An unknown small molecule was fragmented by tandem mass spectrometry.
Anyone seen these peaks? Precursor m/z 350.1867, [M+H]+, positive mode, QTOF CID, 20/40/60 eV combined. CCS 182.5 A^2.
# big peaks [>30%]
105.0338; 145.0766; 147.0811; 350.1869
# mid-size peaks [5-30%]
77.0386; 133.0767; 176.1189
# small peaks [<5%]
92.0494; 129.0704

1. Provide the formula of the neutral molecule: C21H23N3O2
2. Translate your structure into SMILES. CN(CCc1nc2ccccc2[nH]1)C(=O)C1(c2ccccc2)CCCO1
